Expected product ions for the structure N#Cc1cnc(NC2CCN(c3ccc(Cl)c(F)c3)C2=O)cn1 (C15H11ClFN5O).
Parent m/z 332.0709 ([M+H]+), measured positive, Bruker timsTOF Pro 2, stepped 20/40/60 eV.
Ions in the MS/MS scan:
mz,intensity,formula
95.030,31,C6H4F+
122.041,48,C7H5FN+
123.049,76,C7H6FN+
128.991,45,C6H3ClF+
129.999,52,C6H4ClF+
147.067,34,
148.057,34,C9H7FN+
156.002,30,C7H4ClFN+
158.017,999,C7H6ClFN+
184.033,72,C9H8ClFN+
212.028,21,C10H8ClFNO+
332.071,318,C15H12ClFN5O+
